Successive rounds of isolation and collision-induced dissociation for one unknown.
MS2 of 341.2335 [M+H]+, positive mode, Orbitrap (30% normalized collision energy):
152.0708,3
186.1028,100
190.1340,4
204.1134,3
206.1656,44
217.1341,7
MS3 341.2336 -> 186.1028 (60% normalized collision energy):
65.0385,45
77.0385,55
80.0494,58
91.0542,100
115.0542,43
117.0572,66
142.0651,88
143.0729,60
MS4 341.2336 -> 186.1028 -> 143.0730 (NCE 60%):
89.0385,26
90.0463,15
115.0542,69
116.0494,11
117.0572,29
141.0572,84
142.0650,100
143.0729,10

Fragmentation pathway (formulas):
C20H29N4O+ -(C9H17NO)-> C11H12N3+ -(CH3N2)-> C10H9N+
So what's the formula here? C20H28N4O
Tentative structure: Cc1cc(C)n(-c2ccc(CNC3CCCC34CCOCC4)cn2)n1
